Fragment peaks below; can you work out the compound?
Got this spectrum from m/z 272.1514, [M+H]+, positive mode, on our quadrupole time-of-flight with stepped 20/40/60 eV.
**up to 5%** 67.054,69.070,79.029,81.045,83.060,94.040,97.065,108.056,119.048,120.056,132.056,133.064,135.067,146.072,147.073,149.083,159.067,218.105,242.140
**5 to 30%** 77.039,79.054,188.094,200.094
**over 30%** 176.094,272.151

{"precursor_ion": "C14H18N5O+", "fragments": "200.094 C10H10N5+; 188.094 C9H10N5+; 176.094 C8H10N5+; 79.054 C6H7+; 77.039 C6H5+", "formula": "C14H17N5O", "smiles": "C12COCC1C2CNc1ccc(-n2ccc(C)n2)nn1"}
